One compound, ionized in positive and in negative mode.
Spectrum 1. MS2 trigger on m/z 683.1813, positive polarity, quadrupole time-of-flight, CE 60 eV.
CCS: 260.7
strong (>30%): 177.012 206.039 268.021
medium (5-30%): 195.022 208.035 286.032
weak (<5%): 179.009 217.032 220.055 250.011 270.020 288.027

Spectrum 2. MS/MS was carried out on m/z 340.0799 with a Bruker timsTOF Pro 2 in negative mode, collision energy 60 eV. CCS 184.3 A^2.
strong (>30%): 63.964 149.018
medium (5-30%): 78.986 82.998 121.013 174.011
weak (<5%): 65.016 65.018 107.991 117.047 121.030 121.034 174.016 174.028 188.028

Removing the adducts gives 341.0870 from 683.1813 as [2M+H]+, 341.0872 from 340.0799 as [M-H]-.
formula	C14H19N3O3S2
fragments	from the [2M+H]+ precursor, 206.039 C9H8N3OS+; 177.012 C8H5N2OS+
smiles	CC(C)(C)S(=O)(=O)CCNC(=O)c1cc(-c2cccs2)n[nH]1
